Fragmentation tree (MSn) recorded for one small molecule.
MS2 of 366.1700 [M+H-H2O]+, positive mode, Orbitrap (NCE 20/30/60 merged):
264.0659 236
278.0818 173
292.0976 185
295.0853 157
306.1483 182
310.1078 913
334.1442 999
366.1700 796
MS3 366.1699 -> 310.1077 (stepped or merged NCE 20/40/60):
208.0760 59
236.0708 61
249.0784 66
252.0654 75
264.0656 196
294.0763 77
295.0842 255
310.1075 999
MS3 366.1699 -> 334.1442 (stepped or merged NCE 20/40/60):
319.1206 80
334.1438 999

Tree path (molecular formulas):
C22H24NO4+ -(C4H8)-> C18H16NO4+
C22H24NO4+ -(CH4O)-> C21H20NO3+
Anyone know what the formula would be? C22H25NO5
Proposed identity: peniprequinolone
Predicted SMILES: COc1ccc(C2(O)c3c(ccc(CC=C(C)C)c3O)NC(=O)C2OC)cc1
